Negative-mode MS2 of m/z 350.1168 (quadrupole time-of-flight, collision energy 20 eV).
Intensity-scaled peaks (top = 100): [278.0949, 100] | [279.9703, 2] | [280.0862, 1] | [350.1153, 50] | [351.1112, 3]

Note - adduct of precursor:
[M-H]-
Label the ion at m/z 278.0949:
C15H17ClNO2-
Neutral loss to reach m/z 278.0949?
C3H4O2
Provide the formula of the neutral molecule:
C18H22ClNO4
Compute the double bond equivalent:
8
Please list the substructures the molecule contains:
carboxylic acid, amide, benzene ring, aryl chloride
What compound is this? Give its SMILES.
O=C(O)CCN(C(=O)C1CC1c1cccc(Cl)c1)C1CCOCC1
